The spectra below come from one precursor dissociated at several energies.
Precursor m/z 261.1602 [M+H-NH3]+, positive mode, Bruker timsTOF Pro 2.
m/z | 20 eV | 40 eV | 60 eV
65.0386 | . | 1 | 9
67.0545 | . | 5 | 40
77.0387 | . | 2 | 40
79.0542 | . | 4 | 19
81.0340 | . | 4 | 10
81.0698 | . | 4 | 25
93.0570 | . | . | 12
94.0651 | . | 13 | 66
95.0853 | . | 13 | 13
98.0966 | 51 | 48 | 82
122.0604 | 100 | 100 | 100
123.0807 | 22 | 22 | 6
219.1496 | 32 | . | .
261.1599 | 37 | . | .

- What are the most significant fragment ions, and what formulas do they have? 219.1496 C13H19N2O+; 123.0807 C8H11O+; 122.0604 C7H8NO+; 98.0966 C6H12N+; 95.0853 C7H11+; 94.0651 C6H8N+; 93.0570 C6H7N+; 81.0698 C6H9+
- What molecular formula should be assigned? C15H23N3O2
- Which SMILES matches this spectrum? Cc1cc(C)c(C(=O)NC2(CC(N)=O)CCCCC2)[nH]1
